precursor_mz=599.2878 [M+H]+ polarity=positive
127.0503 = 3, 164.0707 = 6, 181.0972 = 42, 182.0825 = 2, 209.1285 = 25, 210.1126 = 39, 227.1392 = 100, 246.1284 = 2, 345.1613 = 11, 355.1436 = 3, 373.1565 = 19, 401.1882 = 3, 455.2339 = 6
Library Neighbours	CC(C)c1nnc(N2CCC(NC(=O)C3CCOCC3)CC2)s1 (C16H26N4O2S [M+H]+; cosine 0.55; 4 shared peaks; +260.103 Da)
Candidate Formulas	C35H34N8O2 (+0.1 ppm), C31H39FN4O7 (+0.4 ppm), C27H49ClF5O2PS (+0.9 ppm), C32H35FN8O3 (-1.8 ppm); 260 CHNOPSFCl formulas within 5 ppm
Formula	C31H39FN4O7
Class	Carboxylic acids and derivatives / Carboxylic acid derivatives
Smiles	CCOC(=O)C=CC(CC1CCNC1=O)NC(=O)C(CC(=O)C(NC(=O)c1cc(C)on1)C(C)C)Cc1ccc(F)cc1
Name	Rupintrivir
Instrument	Orbitrap ID-X
Collision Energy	NCE 20%
